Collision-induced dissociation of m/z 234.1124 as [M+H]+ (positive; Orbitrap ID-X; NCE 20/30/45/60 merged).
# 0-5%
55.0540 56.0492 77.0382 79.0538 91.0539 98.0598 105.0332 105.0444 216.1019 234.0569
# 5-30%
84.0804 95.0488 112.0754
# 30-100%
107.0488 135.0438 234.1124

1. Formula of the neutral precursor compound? C13H15NO3
2. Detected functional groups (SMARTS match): carboxylic acid, lactam, benzene ring
3. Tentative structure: C1(=O)CCCCN1Cc1ccc(C(=O)O)cc1
